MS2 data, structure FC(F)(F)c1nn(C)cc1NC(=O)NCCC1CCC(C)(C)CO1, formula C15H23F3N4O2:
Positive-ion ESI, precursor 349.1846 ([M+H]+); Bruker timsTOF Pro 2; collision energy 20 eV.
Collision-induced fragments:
166.059 / 100; 349.185 / 28; 123.117 / 19; 184.134 / 16; 114.056 / 11; 158.155 / 8; 146.053 / 4; 329.178 / 3; 88.039 / 2; 209.065 / 2
